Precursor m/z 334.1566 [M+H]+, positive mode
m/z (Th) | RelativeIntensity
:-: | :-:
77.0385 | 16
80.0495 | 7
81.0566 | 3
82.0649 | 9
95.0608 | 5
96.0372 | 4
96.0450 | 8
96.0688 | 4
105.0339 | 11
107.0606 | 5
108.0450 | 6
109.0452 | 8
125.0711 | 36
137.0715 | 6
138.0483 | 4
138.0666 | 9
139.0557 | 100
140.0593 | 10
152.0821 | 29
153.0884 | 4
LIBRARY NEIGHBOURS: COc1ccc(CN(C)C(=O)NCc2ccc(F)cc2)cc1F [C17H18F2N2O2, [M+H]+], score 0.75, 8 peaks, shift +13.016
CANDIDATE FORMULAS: C19H24ClNO2 (-0.7 ppm), C17H20FN3O3 (+1.4 ppm), C9H24FN5O5S (+3.3 ppm), C16H25ClFNO3 (-4.1 ppm), C17H20F5N (-6.8 ppm); 46 CHNOPSFCl formulas within 10 ppm
FORMULA: C17H20FN3O3
PRECURSOR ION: C17H21FN3O3+
DIAGNOSTIC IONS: 109.0452 = fluorobenzyl; 77.0385 = phenyl
SMILES: COc1ccc(CCC(=O)N2CCc3c(O)nn(C)c3C2)cc1F
NAME: 3-(3-fluoro-4-methoxyphenyl)-1-{3-hydroxy-1-methyl-1H,4H,5H,6H,7H-pyrazolo[3,4-c]pyridin-6-yl}propan-1-one
INSTRUMENT: Bruker timsTOF Pro 2
COLLISION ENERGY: 60 eV
CCS: 165.9
